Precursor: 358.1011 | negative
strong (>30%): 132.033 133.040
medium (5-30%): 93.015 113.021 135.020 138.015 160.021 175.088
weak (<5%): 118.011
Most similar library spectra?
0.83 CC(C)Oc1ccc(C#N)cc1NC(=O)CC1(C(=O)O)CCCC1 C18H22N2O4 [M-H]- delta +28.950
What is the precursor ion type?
[M-H]-
Formula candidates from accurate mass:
C18H15F2N3O3 (+0.6 ppm), C15H22ClF4NS (-3.9 ppm), C11H21NO12 (+5.6 ppm), C18H15F6N (-6.9 ppm), C14H21ClF3NO4 (-7.6 ppm); 92 CHNOPSFCl formulas within 10 ppm
Give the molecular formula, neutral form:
C18H15F2N3O3
Q: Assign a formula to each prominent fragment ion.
160.021 C9H3FNO-; 135.020 C6H3N2O2-; 133.040 C7H5N2O-
Detected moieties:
amide, benzene ring, pyridine, aryl fluoride
Structure, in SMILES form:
CC(C)Oc1ccc(NC(=O)c2cc(-c3c(F)cccc3F)no2)cn1
Instrument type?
Bruker timsTOF Pro 2
Collision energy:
40 eV
CCS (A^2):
192.6
